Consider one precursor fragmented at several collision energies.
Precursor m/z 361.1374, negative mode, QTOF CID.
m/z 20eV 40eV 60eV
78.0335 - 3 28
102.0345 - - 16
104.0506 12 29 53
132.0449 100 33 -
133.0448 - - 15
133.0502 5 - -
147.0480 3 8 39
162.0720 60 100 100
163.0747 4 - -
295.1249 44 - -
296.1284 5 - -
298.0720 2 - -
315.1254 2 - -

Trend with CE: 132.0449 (C8H6NO-) dominant early, 162.0720 (C10H9FN-) dominant late.
Q: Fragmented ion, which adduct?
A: [M+HCOO]-
Q: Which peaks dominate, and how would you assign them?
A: 295.1249 C18H16FN2O-, 162.0720 C10H9FN-, 133.0448 C9H6F-, 132.0449 C8H6NO-, 104.0506 C7H6N-, 78.0335 C5H4N-
Q: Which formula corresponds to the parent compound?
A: C18H18F2N2O
Q: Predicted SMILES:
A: O=C(CCc1ccncc1)NCC1(c2ccc(F)cc2F)CC1
